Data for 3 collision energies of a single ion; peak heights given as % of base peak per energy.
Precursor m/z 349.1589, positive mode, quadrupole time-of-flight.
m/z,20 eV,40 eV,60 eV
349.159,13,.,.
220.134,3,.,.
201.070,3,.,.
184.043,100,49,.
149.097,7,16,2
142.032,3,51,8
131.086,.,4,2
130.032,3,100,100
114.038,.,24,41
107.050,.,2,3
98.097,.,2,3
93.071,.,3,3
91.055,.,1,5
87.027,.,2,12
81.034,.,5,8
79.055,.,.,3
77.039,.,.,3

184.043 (C8H10NO2S+) rules the low-energy spectrum, and 130.032 (C5H8NOS+) rules the high-energy one.
Question: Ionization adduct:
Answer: [M+H]+
Question: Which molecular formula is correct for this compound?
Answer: C18H24N2O3S
Question: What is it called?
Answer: 3-{3-[2-(furan-2-yl)-4-methylpiperidin-1-yl]-3-oxopropyl}-4,5-dimethyl-2,3-dihydro-1,3-thiazol-2-one
Question: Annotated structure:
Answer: Cc1sc(=O)n(CCC(=O)N2CCC(C)CC2c2ccco2)c1C
